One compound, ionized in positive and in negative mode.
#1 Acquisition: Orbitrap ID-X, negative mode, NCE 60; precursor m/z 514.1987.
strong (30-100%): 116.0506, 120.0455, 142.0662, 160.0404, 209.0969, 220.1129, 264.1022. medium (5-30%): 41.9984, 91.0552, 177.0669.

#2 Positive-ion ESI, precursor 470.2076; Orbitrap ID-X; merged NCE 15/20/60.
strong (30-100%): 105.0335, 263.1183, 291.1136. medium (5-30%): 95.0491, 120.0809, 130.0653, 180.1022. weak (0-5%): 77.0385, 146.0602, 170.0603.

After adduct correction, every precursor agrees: 469.2005 from 514.1987 as [M+HCOO]-; 469.2003 from 470.2076 as [M+H]+.
1. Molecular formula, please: C28H27N3O4
2. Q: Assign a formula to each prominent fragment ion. from the [M+HCOO]- precursor, 264.1022 C17H14NO2-; 160.0404 C9H6NO2-; 142.0662 C10H8N-; 120.0455 C7H6NO-; 116.0506 C8H6N-
3. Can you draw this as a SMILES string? O(C)C(=O)C(Cc1ccccc1)NC(=O)C(Cc1c[nH]c2ccccc12)NC(=O)c1ccccc1
